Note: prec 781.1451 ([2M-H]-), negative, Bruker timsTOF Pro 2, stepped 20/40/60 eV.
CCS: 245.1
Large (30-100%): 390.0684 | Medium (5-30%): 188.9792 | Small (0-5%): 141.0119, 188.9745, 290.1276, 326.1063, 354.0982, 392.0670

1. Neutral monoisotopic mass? 391.0757
2. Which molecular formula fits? C18H18ClN3O3S
3. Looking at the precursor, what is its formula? C36H35Cl2N6O6S2-
4. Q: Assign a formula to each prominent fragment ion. 390.0684 C18H17ClN3O3S-
5. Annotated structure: Cc1cccc(S(=O)(=O)Nc2ccc3[nH]c(C4CCCO4)nc3c2)c1Cl
